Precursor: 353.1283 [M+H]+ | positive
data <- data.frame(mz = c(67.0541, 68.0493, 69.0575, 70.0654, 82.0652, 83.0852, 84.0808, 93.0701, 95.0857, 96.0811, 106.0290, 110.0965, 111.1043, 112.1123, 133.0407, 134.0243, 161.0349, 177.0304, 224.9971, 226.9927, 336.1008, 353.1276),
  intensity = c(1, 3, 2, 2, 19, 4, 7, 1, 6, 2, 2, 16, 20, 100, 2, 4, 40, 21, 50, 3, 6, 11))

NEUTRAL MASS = 352.1205
FORMULA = C15H20N4O4S
FRAGMENTS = 224.9971 C8H5N2O4S+, 161.0349 C8H5N2O2+, 112.1123 C7H14N+, 111.1043 C7H13N+, 82.0652 C5H8N+
GROUPS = secondary amine, sulfonamide, benzene ring, piperidine, pyrimidine
SMILES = O=c1[nH]c(=O)c2cc(S(=O)(=O)NCCC3CCCNC3)ccc2[nH]1
INSTRUMENT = Bruker timsTOF Pro 2
COLLISION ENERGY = 40 eV
CCS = 180.3
